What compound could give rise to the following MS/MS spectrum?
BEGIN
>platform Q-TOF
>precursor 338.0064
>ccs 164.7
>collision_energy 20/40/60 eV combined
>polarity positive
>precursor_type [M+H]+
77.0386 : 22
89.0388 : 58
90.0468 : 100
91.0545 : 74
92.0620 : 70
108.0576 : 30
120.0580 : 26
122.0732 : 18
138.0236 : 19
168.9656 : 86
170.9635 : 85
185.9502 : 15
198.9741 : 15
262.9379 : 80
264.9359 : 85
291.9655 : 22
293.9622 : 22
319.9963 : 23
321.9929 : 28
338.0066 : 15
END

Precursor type [M+H]+; M(neutral) = 338.0064 - 1.0073 = 336.9991 Da.
Allowing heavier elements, C11H16BrNO4S fits at +2.3 ppm (RDBE 4).
Fragment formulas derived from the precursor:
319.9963 C11H15BrNO3S+, loss of water (H2O)
291.9655 C9H11BrNO3S+, loss of C2H6O
262.9379 C8H8BrO3S+, loss of C3H9NO
168.9656 C7H6Br+, loss of C4H11NO4S
120.0580 C8H8O+, loss of C3H9BrNO3S
92.0620 C7H8+, loss of C4H9BrNO4S
91.0545 C7H7+, loss of C4H10BrNO4S
90.0468 C7H6+, loss of C4H11BrNO4S
89.0388 C7H5+, loss of C4H12BrNO4S
Which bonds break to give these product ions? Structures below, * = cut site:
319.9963 *CCCNS(=O)(=O)c1cc(Br)c(C)cc1OC
291.9655 *CNS(=O)(=O)c1cc(Br)c(C)cc1OC
262.9379 *S(=O)(=O)c1cc(Br)c(C)cc1OC
168.9656 *c1cc(C)c(Br)cc1*
Candidate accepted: COc1cc(C)c(Br)cc1S(=O)(=O)NCCCO, C11H16BrNO4S.
